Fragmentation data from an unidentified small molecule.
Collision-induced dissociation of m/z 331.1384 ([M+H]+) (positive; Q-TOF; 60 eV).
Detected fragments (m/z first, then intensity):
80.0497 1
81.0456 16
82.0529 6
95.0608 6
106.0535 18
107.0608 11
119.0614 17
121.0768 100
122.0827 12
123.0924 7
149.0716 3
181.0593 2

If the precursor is [M+H]+, then M = 331.1384 - 1.0073 = 330.1311 Da.
Mass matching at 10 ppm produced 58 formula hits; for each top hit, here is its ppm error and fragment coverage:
C14H17F3N4O2 +2.3 ppm, 100%
C12H14N10O2 +3.0 ppm, 100%
C16H18N4O4 -5.1 ppm, 100%
Coverage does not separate C14H17F3N4O2 from C12H14N10O2; the formula is C14H17F3N4O2 (+2.3 ppm, RDBE 7).
Key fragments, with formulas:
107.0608 C6H7N2+, loss of C8H11F3N2O2
95.0608 C5H7N2+, loss of C9H11F3N2O2
82.0529 C4H6N2+, loss of C10H12F3N2O2
Fragment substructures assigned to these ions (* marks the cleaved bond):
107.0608 *CCCc1nccn1*
95.0608 *CCc1nccn1*
82.0529 *Cc1nccn1*
Conclusion: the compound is C(=O)(C1CCCc2nccn21)N1CCN(CC(F)(F)F)C(=O)C1, formula C14H17F3N4O2.
